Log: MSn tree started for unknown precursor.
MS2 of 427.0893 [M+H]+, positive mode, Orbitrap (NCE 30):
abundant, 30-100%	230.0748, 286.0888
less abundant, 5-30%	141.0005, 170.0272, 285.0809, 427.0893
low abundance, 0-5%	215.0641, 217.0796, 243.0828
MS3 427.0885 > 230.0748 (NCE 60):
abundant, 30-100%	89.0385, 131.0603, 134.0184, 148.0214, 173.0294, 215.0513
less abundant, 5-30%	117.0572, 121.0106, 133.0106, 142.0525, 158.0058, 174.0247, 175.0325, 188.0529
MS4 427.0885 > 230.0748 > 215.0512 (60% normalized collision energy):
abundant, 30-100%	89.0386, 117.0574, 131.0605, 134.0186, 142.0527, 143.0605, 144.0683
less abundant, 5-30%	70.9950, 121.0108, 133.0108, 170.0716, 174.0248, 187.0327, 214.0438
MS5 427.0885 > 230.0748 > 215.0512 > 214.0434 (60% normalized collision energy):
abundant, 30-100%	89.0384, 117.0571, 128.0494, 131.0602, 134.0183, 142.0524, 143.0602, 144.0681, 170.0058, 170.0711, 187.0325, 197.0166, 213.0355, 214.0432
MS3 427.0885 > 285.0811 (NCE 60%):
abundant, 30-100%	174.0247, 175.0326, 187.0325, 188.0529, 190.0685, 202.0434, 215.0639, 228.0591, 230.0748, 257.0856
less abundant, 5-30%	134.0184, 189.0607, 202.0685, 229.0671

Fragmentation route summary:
C20H19N4O3S2+ -(C8H7NO3S)-> C12H12N3S+ -(CH3)-> C11H9N3S+ -(H)-> C11H8N3S+
C20H19N4O3S2+ -(C6H6O2S)-> C14H13N4OS+
{"formula": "C20H18N4O3S2", "smiles": "CCc1nc(-c2cccc(-c3noc(CNS(=O)(=O)c4ccccc4)n3)c2)cs1", "name": "N-({3-[3-(2-ETHYL-1,3-THIAZOL-4-YL)PHENYL]-1,2,4-OXADIAZOL-5-YL}METHYL)BENZENESULFONAMIDE"}
